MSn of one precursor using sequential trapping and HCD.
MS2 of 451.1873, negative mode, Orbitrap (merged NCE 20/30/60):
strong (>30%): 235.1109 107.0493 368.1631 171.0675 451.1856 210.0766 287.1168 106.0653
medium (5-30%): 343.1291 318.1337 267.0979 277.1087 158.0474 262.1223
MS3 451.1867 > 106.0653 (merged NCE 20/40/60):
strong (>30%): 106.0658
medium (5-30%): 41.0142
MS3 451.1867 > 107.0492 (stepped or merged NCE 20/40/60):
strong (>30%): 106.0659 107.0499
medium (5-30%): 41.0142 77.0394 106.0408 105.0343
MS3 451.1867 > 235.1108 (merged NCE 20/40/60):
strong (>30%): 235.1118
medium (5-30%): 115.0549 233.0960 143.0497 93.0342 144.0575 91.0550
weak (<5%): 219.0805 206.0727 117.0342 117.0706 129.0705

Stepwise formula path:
C26H23N6O2- -(C19H15N5O2)-> C7H8N-
adduct	[M-H]-
formula	C26H24N6O2
smiles	CC1=C(C(=O)Nc2ccccc2C)C(c2ccccc2OCc2ccccc2)n2nnnc2N1
name	7-[2-(benzyloxy)phenyl]-5-methyl-N-(2-methylphenyl)-4,7-dihydrotetraazolo[1,5-a]pyrimidine-6-carboxamide
